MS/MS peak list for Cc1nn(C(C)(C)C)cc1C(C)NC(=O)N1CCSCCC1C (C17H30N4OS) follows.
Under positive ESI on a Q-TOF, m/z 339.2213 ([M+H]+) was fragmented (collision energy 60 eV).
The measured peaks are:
strong (>30%): 109.0765
medium (5-30%): 152.0825 132.0845 116.0172 115.0583 104.0170 87.0269 83.0612 82.0658
weak (<5%): 88.0219 76.0223
Ion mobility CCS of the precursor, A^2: 183.2
